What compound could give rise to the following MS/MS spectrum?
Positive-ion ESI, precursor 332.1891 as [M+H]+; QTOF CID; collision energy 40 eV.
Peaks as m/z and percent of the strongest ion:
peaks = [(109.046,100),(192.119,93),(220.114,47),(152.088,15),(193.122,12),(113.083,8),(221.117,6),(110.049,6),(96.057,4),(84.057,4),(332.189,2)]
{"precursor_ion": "C17H23FN5O+", "fragments": "220.114 C13H15FNO+, 192.119 C12H15FN+, 152.088 C9H11FN+, 113.083 C4H9N4+, 109.046 C7H6F+", "diagnostic_ions": "109.046 = fluorobenzyl", "formula": "C17H22FN5O", "rdbe": "9", "groups": "amide, tertiary amine, benzene ring, piperidine, aryl fluoride", "name": "1-[(3-fluorophenyl)methyl]-N-[(4-methyl-4H-1,2,4-triazol-3-yl)methyl]piperidine-3-carboxamide", "smiles": "Cn1cnnc1CNC(=O)C1CCCN(Cc2cccc(F)c2)C1"}
